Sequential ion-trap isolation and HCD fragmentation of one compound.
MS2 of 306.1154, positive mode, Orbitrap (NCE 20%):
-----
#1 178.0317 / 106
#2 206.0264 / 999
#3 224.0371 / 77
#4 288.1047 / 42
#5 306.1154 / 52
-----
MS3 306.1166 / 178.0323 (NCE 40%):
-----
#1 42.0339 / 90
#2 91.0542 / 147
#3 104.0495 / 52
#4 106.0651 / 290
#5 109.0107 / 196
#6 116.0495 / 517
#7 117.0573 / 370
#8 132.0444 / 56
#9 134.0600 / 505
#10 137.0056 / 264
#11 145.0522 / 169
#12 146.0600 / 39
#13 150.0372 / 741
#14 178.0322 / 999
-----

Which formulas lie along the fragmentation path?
C16H20NO3S+, minus C7H12O2 gives C9H8NOS+
What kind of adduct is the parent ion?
[M+H]+
Write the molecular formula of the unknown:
C16H19NO3S
Any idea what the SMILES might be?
Cn1c(=O)c([S+]([O-])C2CCCCC2)c(O)c2ccccc21
Name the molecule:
3-(cyclohexylsulfinyl)-4-hydroxy-1-methyl-2(1H)-quinolinone
